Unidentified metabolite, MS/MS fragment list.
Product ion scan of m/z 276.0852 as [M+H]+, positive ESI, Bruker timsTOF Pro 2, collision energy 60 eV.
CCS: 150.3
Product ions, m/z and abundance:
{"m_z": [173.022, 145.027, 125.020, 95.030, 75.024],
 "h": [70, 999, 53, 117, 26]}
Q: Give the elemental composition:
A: C12H12F3NO3
Q: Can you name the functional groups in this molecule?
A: carboxylic acid; amide; benzene ring; trifluoromethyl
Q: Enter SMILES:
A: FC(F)(F)c1ccccc1C(=O)N(C)CCC(=O)O
